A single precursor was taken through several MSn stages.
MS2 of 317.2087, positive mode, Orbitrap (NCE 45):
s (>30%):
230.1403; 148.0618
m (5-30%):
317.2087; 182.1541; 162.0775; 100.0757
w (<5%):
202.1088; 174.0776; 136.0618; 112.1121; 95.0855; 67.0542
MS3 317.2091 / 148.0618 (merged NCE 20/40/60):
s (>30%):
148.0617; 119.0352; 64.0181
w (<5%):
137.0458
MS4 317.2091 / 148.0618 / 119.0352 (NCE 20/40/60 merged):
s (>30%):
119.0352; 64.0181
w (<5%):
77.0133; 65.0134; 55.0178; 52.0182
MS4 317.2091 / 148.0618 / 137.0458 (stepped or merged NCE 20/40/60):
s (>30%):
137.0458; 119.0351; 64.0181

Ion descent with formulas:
C16H25N6O+, minus C10H19NO gives C6H6N5+, minus CH3N gives C5H3N4+
Q: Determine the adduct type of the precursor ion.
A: [M+H]+
Q: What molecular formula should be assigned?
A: C16H24N6O
Q: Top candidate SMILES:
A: C1COCCN1CCC1CCN(c2ncnc3[nH]ncc23)CC1
